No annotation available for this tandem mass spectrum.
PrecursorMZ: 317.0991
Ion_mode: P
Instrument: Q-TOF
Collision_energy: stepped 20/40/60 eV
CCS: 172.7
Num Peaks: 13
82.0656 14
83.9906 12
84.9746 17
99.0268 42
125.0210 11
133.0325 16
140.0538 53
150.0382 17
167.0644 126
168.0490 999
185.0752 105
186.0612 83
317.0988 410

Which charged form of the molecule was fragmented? [M+H]+. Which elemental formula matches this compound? C13H20N2O3S2. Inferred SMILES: CC(C)Cc1nc(C(=O)NC2(C)CCS(=O)(=O)C2)cs1.
